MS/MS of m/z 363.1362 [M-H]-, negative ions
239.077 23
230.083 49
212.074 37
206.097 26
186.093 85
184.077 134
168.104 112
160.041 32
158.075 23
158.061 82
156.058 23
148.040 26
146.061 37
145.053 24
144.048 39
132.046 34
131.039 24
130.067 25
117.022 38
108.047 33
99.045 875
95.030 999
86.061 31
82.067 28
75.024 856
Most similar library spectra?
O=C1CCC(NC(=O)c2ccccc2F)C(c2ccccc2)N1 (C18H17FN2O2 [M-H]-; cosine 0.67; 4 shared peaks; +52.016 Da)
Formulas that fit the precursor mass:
C18H21FN2O5 (+0.1 ppm), C24H19F3 (-1.1 ppm), C11H18F2N8O4 (+4.3 ppm); 95 CHNOPSFCl formulas within 10 ppm
From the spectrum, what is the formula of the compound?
C18H21FN2O5
Interpret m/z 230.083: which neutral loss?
C5H8FNO2
Ring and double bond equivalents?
9
Best-matching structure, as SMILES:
O=C(O)c1ccc(C(=O)N2CCCC(C(=O)N3CCOCC3)C2)c(F)c1
Instrument:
Bruker timsTOF Pro 2
Which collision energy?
60 eV
CCS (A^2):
184.6
